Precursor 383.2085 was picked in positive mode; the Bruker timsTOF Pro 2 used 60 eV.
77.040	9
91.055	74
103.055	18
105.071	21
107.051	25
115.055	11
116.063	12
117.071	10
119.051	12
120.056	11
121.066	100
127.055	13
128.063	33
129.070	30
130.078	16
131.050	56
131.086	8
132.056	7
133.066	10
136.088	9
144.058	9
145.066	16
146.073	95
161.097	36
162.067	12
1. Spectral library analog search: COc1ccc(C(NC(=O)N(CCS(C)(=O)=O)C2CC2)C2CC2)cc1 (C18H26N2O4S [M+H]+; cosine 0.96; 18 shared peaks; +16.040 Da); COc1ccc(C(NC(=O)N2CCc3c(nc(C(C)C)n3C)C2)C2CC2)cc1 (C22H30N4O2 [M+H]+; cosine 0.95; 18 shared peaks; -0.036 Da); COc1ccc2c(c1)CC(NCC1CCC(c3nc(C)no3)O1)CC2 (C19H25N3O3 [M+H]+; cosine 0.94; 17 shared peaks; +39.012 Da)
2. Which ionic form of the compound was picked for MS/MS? [M+H]+
3. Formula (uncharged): C21H26N4O3
4. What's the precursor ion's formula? C21H27N4O3+
5. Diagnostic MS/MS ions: 91.055 = benzyl/tropylium
6. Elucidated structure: COc1ccc(C(NC(=O)Nc2cccnc2N2CCOCC2)C2CC2)cc1
